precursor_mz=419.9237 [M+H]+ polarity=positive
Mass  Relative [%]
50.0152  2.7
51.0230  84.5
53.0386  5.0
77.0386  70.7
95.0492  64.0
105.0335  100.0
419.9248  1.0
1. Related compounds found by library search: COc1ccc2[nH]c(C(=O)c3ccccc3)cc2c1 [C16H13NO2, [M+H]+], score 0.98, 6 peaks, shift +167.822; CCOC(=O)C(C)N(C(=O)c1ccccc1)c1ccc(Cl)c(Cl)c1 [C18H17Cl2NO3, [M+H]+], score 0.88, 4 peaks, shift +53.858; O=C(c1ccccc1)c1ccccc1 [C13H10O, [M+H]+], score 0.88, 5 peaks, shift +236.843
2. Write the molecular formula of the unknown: C17H11Br2NO2
3. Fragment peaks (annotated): 105.0335 C7H5O+; 95.0492 C6H7O+; 77.0386 C6H5+
4. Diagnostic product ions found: 105.0335 = benzoyl; 77.0386 = phenyl
5. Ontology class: Haloquinolines
6. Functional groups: ester, benzene ring, pyridine, aryl bromide
7. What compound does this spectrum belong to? Broxaldine
8. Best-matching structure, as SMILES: Cc1ccc2c(Br)cc(Br)c(OC(=O)c3ccccc3)c2n1
9. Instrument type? Orbitrap ID-X, MSn scans merged into one pseudo-MS2
10. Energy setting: stepped or merged NCE 15/20/40/60
